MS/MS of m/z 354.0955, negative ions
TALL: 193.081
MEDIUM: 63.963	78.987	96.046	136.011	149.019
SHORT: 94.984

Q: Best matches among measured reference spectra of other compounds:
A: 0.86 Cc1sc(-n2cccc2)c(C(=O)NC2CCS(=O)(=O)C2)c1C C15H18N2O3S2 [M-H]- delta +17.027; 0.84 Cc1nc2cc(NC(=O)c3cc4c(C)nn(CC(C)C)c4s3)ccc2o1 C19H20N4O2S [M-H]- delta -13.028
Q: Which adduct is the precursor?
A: [M-H]-
Q: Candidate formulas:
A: C11H18FN3O9 (+0.2 ppm), C9H20F3N3O6S (+0.8 ppm), C15H21N3O3S2 (+1.0 ppm), C10H13F4N7O3 (+3.3 ppm), C17H19F2NO3S (-7.3 ppm); 89 CHNOPSFCl formulas within 10 ppm
Q: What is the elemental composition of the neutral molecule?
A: C15H21N3O3S2
Q: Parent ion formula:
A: C15H20N3O3S2-
Q: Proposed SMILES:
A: Cc1nn(CC(C)C)c2sc(C(=O)NC3CCS(=O)(=O)C3)cc12
Q: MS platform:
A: Bruker timsTOF Pro 2
Q: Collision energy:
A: 40 eV
Q: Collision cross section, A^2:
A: 192.3
